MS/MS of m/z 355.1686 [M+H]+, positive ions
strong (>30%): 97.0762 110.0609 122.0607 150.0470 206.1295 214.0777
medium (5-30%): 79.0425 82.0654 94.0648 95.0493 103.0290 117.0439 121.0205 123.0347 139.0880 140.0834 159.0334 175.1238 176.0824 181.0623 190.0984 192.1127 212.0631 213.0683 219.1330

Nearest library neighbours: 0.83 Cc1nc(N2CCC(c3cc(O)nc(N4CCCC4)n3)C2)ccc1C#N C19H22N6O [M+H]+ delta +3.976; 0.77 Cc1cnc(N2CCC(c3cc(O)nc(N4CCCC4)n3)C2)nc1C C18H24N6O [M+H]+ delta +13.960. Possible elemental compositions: C17H32ClFS2 (-1.3 ppm), C18H19FN6O (+2.5 ppm), C13H26N2O9 (-7.1 ppm), C17H26F4OS (-7.7 ppm), C20H28ClFS (+8.2 ppm); 60 CHNOPSFCl formulas within 10 ppm. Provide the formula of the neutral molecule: C18H19FN6O. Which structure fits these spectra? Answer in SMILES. N#Cc1cnc(N2CCC(c3cc(O)nc(N4CCCC4)n3)C2)c(F)c1. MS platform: Bruker timsTOF Pro 2. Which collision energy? 60 eV. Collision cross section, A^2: 184.5.
